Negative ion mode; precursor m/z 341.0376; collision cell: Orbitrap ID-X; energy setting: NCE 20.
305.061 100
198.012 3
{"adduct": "[M+Cl]-", "neutral_mass": "306.0684", "formula": "C14H12ClFN4O", "precursor_ion": "C14H12Cl2FN4O-", "fragments": "305.061 C14H11ClFN4O-", "neutral_losses": "ClH (hydrogen chloride) to 305.061", "smiles": "O=C(NC1CN(c2cnccn2)C1)c1cc(F)cc(Cl)c1", "name": "3-chloro-5-fluoro-N-[1-(pyrazin-2-yl)azetidin-3-yl]benzamide"}
